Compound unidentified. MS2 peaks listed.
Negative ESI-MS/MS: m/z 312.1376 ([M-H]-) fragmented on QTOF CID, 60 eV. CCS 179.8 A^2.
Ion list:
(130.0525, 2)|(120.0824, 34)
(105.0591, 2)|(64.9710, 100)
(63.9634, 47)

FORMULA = C14H23N3O3S
SMILES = CCc1cccc(NC(=O)CNS(=O)(=O)N(CC)CC)c1
